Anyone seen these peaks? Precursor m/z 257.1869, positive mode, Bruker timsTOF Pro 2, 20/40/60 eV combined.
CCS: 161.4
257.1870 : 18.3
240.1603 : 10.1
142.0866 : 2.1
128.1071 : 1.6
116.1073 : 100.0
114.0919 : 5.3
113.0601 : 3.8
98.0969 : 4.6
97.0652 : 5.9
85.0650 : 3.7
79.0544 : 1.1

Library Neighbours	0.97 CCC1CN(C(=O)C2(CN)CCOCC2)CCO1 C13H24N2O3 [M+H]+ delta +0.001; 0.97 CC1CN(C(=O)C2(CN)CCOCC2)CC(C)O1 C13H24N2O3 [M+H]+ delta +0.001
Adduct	[M+H]+
Formula	C13H24N2O3
Smiles	O=C(N1CCOC(C)(C)C1)C1(CN)CCOCC1
Name	1-[4-(2,2-dimethylmorpholine-4-carbonyl)oxan-4-yl]methanamine
